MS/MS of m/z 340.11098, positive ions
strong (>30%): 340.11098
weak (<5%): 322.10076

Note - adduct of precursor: [M+H]+. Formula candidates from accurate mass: C18H17N3O2S (-1.3 ppm), C10H19ClFN7OS (-2.2 ppm), C15H18FN3O3S (-4.7 ppm); 37 CHNOPSFCl formulas within 5 ppm. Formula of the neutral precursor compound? C18H17N3O2S. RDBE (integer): 12. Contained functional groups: amide, benzene ring, thiophene, pyrimidine. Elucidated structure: CC(=O)Nc1cccc(Oc2nc(C)nc3sc4c(c23)CCC4)c1. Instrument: Orbitrap ID-X. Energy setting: 20% (normalized).
